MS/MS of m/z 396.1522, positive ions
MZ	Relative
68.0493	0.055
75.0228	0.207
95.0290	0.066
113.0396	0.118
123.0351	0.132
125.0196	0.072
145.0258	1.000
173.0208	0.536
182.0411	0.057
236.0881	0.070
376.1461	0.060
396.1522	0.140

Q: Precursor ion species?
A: [M+H]+
Q: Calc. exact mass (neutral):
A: 395.1457
Q: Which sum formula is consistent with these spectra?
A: C19H20F3N3O3
Q: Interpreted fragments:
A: 376.1461 C19H20F2N3O3+; 236.0881 C13H12F2NO+; 182.0411 C9H6F2NO+; 173.0208 C8H4F3O+; 145.0258 C7H4F3+; 125.0196 C7H3F2+; 75.0228 C6H3+; 68.0493 C4H6N+
Q: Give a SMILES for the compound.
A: O=C(c1ccccc1C(F)(F)F)N1CCC(N2CC(=O)N(C3CC3)C2=O)CC1
Q: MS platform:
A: Orbitrap ID-X, MSn scans merged into one pseudo-MS2
Q: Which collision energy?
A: stepped or merged NCE 20/30/40/60
